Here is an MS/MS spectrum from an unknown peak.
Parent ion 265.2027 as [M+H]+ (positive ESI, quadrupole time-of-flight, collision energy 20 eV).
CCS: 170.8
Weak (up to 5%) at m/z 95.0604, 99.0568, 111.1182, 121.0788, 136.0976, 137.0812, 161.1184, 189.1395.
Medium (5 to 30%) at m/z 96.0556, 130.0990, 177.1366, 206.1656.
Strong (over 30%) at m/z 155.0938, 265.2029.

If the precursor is [M+H]+, then M = 265.2027 - 1.0073 = 264.1954 Da.
Entry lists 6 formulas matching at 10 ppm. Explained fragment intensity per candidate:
C14H24N4O +1.6 ppm, 84%
C11H25FN4O2 -2.8 ppm, 36%
C12H29N2O2P -4.7 ppm, 72%
Note: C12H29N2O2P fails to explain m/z 137.0812, but C14H24N4O accounts for it as C6H9N4+.
The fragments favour C14H24N4O (+1.6 ppm; RDBE 5).
Main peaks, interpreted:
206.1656 C12H20N3+, loss of C2H5NO
189.1395 C12H17N2+, loss of C2H8N2O
155.0938 C6H11N4O+, loss of C8H14
96.0556 C4H6N3+, loss of C10H19NO
Q: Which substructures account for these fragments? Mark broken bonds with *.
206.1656 *Cn1cc(NC2CC(C)(C)CC2C)cn1
155.0938 *Nc1cnn(CC(=O)NC)c1
96.0556 *Cn1cc(N*)cn1
Conclusion: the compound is CNC(=O)Cn1cc(NC2CC(C)(C)CC2C)cn1, formula C14H24N4O.
